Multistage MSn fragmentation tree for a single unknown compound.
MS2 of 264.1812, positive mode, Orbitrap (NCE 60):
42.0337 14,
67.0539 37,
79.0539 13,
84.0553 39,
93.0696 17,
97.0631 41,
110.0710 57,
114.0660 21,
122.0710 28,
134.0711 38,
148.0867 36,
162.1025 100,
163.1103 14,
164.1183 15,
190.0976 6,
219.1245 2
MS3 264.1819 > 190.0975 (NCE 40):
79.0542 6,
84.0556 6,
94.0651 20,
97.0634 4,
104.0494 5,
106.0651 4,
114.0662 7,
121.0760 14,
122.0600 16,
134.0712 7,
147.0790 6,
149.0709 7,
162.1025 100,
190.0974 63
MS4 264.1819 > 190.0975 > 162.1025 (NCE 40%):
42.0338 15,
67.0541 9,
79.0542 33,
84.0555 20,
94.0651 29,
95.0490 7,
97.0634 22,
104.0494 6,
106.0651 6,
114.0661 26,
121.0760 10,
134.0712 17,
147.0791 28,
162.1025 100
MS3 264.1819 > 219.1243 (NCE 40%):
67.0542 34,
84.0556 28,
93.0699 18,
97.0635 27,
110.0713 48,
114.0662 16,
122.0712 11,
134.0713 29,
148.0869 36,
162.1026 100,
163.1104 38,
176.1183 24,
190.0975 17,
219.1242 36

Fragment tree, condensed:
C13H22N5O+ -(C3H10N2)-> C10H12N3O+ -(CO)-> C9H12N3+
C13H22N5O+ -(C2H7N)-> C11H15N4O+
Question: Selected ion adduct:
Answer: [M+H]+
Question: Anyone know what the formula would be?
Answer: C13H21N5O
Question: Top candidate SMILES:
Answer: CCNC(=O)N1CC(c2n[nH]c(C)n2)C(C2CC2)C1
